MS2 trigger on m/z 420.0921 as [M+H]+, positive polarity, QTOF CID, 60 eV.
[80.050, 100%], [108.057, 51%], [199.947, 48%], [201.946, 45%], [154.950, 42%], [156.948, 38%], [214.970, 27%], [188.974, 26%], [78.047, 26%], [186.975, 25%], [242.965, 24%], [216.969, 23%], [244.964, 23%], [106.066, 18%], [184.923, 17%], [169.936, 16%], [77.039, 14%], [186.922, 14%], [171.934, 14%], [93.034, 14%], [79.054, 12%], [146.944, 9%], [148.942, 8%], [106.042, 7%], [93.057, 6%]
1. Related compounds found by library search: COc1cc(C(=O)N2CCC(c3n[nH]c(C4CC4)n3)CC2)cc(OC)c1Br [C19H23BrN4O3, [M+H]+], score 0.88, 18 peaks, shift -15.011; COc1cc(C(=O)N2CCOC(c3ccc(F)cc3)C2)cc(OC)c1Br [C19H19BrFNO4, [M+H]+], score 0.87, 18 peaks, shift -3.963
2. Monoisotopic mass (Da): 419.0845
3. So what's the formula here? C19H22BrN3O3
4. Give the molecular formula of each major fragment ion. 242.965 C9H8BrO3+, 214.970 C8H8BrO2+, 186.975 C7H8BrO+, 154.950 C6H4Br+, 106.066 C7H8N+, 93.057 C6H7N+, 80.050 C5H6N+, 77.039 C6H5+
5. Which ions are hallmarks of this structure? 77.039 = phenyl
6. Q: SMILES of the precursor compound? COc1cc(C(=O)N2CCN(Cc3ccncc3)CC2)cc(OC)c1Br
